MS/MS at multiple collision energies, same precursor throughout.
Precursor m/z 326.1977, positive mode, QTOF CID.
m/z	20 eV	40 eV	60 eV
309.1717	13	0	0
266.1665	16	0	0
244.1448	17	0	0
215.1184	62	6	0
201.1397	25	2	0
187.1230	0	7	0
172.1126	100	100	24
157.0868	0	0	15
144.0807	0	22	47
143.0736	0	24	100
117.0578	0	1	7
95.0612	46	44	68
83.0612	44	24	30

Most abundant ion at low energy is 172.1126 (C12H14N+); at high energy it is 143.0736 (C10H9N+).
Q: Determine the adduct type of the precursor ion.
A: [M+H]+
Q: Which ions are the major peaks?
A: 309.1717 C18H21N4O+; 244.1448 C14H18N3O+; 215.1184 C13H15N2O+; 172.1126 C12H14N+; 143.0736 C10H9N+; 95.0612 C5H7N2+; 83.0612 C4H7N2+
Q: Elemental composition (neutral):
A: C18H23N5O
Q: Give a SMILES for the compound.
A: CCc1cccc2c(CCNC(=O)NCc3cnn(C)c3)c[nH]c12
